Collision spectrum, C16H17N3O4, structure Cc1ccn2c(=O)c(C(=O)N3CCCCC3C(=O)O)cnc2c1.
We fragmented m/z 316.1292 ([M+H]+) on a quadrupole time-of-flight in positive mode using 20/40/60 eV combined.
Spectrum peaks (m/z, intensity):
mz           Intensity    assignment
======================================
92.050       60           C6H6N+
119.061      22           C7H7N2+
187.051      100          C10H7N2O2+
